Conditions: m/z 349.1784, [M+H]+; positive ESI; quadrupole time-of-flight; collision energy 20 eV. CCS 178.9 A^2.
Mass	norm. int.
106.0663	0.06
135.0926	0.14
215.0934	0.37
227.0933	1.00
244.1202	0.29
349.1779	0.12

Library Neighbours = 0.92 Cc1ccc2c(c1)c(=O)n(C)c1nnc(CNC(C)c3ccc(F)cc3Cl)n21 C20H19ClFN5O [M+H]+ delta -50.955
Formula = C19H20N6O
Precursor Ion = C19H21N6O+
Fragments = 244.1202 C12H14N5O+; 227.0933 C12H11N4O+; 215.0934 C11H11N4O+
Smiles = C(NC(C)c1cccnc1)c1nnc2n(C)c(=O)c3cc(C)ccc3n12
